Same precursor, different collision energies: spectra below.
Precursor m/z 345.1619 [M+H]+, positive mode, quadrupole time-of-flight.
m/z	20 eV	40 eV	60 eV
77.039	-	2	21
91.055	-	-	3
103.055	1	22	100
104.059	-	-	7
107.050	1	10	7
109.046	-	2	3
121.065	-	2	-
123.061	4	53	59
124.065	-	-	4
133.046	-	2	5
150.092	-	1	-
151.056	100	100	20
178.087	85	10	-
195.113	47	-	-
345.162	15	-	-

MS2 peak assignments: 195.113 C10H15N2O2+; 151.056 C9H8FO+; 123.061 C8H8F+. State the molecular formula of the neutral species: C19H21FN2O3. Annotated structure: CNC(=O)COc1ccccc1CNC1CCOc2ccc(F)cc21.
